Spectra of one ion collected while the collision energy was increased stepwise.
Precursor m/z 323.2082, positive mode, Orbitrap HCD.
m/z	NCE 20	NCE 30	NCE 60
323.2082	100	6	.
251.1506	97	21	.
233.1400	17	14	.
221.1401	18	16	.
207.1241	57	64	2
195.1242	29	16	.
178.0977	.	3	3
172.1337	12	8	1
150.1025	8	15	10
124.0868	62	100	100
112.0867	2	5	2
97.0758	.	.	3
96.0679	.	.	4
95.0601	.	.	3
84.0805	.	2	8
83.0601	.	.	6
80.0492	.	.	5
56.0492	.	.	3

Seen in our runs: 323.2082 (C16H27N4O3+) tops the low-energy scan, 124.0868 (C6H10N3+) tops the high-energy scan.
Which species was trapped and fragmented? [M+H]+
Product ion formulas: 251.1506 C12H19N4O2+, 233.1400 C12H17N4O+, 221.1401 C11H17N4O+, 207.1241 C10H15N4O+, 195.1242 C9H15N4O+, 172.1337 C9H18NO2+, 150.1025 C8H12N3+, 124.0868 C6H10N3+
Candidate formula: C16H26N4O3
Top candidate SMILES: Cc1cc(N2CCC(N3CC(CO)OC(C)(C)C3)C2=O)n(C)n1
